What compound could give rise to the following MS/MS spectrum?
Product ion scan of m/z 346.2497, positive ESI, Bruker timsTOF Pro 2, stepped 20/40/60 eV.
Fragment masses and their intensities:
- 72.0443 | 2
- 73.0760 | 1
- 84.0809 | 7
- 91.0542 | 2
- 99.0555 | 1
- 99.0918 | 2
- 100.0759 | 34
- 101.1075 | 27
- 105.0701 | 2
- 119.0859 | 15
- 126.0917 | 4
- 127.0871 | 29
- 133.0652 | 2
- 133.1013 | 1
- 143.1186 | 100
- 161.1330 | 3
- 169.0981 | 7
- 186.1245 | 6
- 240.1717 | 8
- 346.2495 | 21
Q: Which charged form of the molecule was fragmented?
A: [M+H]+
Q: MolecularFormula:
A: C20H31N3O2
Q: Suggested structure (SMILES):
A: CC(=O)N1CCCN(C(=O)NCC(C)(C)c2ccc(C)cc2C)CC1
